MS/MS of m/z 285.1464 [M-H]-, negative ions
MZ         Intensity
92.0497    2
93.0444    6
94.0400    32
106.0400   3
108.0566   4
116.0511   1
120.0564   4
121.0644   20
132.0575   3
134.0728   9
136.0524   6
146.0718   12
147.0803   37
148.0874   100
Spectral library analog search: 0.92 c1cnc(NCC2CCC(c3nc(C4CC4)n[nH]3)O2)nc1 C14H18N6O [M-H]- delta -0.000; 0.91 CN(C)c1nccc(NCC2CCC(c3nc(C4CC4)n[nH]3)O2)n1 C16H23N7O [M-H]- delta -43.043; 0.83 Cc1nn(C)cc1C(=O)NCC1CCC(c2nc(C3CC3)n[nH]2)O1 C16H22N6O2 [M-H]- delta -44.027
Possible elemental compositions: C10H23FN2O6 (-1.2 ppm), C14H18N6O (-1.9 ppm), C11H24F2N2O2S (+3.6 ppm); 18 CHNOPSFCl formulas within 10 ppm
What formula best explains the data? C14H18N6O
Assigned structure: c1cnc(NCC2CCC(c3nc(C4CC4)n[nH]3)O2)cn1
Instrument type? Bruker timsTOF Pro 2
CE: 60 eV
CCS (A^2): 180.6
